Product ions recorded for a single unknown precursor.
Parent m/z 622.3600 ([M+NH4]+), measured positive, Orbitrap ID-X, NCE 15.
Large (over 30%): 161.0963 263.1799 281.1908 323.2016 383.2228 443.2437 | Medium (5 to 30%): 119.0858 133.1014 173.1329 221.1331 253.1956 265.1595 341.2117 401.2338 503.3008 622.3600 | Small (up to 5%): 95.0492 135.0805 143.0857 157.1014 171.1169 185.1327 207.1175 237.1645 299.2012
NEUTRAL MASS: 604.3247
PRECURSOR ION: C33H52NO10+
FRAGMENTS: 443.2437 C26H35O6+; 401.2338 C24H33O5+; 383.2228 C24H31O4+; 341.2117 C22H29O3+; 173.1329 C13H17+; 161.0963 C11H13O+; 133.1014 C10H13+; 119.0858 C9H11+
FORMULA: C33H48O10
RDBE: 10
CLASS: Prenol lipids / Diterpenoids
NP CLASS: Terpenoids / Diterpenoids / Taxane diterpenoids
GROUPS: ester
SMILES: C=C1C(OC(C)=O)CCC2(C)C(OC(C)=O)C(OC(C)=O)C3=C(C)CC(OC(=O)C(C)CC)C(C(OC(C)=O)C12)C3(C)C
